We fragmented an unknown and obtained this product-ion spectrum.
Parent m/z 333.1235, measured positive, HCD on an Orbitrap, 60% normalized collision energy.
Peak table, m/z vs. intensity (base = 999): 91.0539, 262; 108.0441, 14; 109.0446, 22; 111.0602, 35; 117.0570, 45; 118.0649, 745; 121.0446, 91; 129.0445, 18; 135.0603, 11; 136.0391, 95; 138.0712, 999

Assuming [M+H]+, what neutral mass results? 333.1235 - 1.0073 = 332.1162 Da.
Formula: C17H17FN2O4, -3.0 ppm, RDBE 10 (one of 36 candidates at 5 ppm).
Annotated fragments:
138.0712 C8H9FN+, loss of C9H9NO4
136.0391 C7H6NO2+, loss of C10H12FNO2
121.0446 C8H6F+, loss of C9H12N2O4
118.0649 C8H8N+, loss of C9H10FNO4
117.0570 C8H7N+, loss of C9H11FNO4
111.0602 C7H8F+, loss of C10H10N2O4
91.0539 C7H7+, loss of C10H11FN2O4; benzyl/tropylium
Answer: C17H17FN2O4, COC(CNC(=O)Nc1ccc2c(c1)OCO2)c1cccc(F)c1
